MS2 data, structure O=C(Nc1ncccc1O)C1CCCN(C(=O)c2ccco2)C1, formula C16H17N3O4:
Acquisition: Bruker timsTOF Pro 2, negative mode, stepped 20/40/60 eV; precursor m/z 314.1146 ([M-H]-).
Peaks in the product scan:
108.035 2 C5H4N2O-
109.041 100 C5H5N2O-
173.071 6 C10H9N2O-
191.081 2
203.082 13 C11H11N2O2-
314.116 32 C16H16N3O4-
Ion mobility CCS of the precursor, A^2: 170.8
